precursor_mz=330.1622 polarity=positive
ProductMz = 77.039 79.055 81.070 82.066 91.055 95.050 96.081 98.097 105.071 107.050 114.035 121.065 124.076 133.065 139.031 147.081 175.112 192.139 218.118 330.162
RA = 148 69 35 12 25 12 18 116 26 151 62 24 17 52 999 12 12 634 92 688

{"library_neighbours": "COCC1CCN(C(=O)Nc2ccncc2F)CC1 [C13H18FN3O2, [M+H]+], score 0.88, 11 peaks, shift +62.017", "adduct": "[M+H]+", "formula": "C18H20FN3O2", "fragments": "218.118 C13H16NO2+, 139.031 C6H4FN2O+, 107.050 C7H7O+, 98.097 C6H12N+, 81.070 C6H9+", "smiles": "O=C(Nc1ccncc1F)N1CCC(COc2ccccc2)CC1", "name": "N-(3-fluoropyridin-4-yl)-4-(phenoxymethyl)piperidine-1-carboxamide", "instrument": "Bruker timsTOF Pro 2", "collision_energy": "20/40/60 eV combined", "ccs": "187.1"}
